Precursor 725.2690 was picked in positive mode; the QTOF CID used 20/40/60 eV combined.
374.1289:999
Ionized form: [2M+Na]+. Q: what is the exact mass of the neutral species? 351.1394. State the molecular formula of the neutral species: C17H19F2N3O3.
